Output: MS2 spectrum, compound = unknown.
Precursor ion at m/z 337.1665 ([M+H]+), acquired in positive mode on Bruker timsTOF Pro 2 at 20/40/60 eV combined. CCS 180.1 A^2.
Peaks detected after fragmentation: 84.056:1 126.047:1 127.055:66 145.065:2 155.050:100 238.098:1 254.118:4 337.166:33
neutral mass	336.1586
precursor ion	C19H21N4O2+
fragments	254.118 C16H16NO2+, 155.050 C11H7O+, 127.055 C10H7+
formula	C19H20N4O2
rdbe	12
groups	amide; methoxy; benzene ring; pyrrolidine
smiles	C1(OC)CC(c2nncn2C)N(C(=O)c2cccc3ccccc23)C1
